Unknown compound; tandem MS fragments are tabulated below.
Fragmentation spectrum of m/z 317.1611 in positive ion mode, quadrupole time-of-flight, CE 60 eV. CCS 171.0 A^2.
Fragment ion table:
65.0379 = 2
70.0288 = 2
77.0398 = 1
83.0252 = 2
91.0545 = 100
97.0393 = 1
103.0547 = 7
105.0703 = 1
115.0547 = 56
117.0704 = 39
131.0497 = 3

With [M+H]+ as the ion type, we get M = 317.1611 - 1.0073 = 316.1538.
Of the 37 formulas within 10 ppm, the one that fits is C16H20N4O3 (+0.9 ppm, RDBE 9).
My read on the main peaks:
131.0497 C9H7O+, loss of C7H14N4O2
117.0704 C9H9+, loss of C7H12N4O3
115.0547 C9H7+, loss of C7H14N4O3
103.0547 C8H7+, loss of C8H14N4O3
91.0545 C7H7+, loss of C9H14N4O3; benzyl/tropylium
The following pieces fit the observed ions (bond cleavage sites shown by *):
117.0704 *CC(*)Cc1ccccc1
115.0547 *CC(*)Cc1ccccc1
103.0547 *C(*)Cc1ccccc1
91.0545 *Cc1ccccc1
Structure: Cc1noc(CNC(=O)N2CCOC(Cc3ccccc3)C2)n1 (C16H20N4O3).
